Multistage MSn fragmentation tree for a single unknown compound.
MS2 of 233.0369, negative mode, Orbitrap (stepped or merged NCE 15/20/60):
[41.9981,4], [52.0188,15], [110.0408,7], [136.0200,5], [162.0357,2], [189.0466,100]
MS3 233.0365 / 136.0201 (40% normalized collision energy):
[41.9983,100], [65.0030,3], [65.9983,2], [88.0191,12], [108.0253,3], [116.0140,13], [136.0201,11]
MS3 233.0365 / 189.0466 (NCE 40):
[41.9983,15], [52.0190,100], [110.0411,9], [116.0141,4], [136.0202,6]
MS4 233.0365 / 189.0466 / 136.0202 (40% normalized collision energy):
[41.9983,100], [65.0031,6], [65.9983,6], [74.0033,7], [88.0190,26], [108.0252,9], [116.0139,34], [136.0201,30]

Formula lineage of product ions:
C11H6FN2O3-, minus CO2 gives C10H6FN2O-
1. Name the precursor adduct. [M-H]-
2. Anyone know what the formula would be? C11H7FN2O3
3. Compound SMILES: c1cc(=O)n(-c2ccc(F)cc2)nc1C(=O)O
